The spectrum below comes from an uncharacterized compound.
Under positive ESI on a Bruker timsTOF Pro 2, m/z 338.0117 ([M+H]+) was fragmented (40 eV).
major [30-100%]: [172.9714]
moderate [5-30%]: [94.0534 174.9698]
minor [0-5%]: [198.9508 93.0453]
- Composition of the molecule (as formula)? C11H11BrF3N3O
- Proposed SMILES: O=C(Nc1ccncc1Br)NC1(C(F)(F)F)CCC1
